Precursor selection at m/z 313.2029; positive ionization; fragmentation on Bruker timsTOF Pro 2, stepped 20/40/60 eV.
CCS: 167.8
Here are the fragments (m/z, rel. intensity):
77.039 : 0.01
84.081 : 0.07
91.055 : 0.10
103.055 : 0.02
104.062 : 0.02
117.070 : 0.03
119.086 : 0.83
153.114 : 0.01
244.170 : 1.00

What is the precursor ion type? [M+H]+
Precursor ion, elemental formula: C18H25N4O+
Composition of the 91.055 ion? C7H7+
Proposed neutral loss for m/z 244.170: C2H3N3
Determine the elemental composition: C18H24N4O
Double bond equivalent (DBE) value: 9
Functional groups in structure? amide, benzene ring, pyrrolidine
Title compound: 3-(2,4-dimethylphenyl)-1-[(2S)-2-[(1H-1,2,3-triazol-1-yl)methyl]pyrrolidin-1-yl]propan-1-one
Q: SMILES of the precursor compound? Cc1ccc(CCC(=O)N2CCCC2Cn2ccnn2)c(C)c1
